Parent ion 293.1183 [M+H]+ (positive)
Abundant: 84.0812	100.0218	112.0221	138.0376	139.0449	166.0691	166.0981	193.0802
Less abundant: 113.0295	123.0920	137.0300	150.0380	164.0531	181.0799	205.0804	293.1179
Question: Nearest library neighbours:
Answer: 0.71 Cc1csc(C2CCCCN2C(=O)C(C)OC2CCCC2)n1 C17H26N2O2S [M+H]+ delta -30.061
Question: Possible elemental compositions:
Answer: C12H16N6OS (+1.3 ppm), C11H18ClFN4O2 (+2.7 ppm), C17H13FN4 (-4.8 ppm), C9H14F2N6O3 (+5.1 ppm); 35 CHNOPSFCl formulas within 10 ppm
Question: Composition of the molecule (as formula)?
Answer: C12H16N6OS
Question: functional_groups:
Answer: amide; piperidine; thiazole
Question: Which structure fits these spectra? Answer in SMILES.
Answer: C1CCN(C(=O)Cn2cnnn2)C(c2nc(C)cs2)C1
Question: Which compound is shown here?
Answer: 1-[2-(4-methyl-1,3-thiazol-2-yl)piperidin-1-yl]-2-(1H-1,2,3,4-tetrazol-1-yl)ethan-1-one
Question: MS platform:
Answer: Bruker timsTOF Pro 2
Question: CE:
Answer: stepped 20/40/60 eV
Question: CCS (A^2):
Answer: 161.3
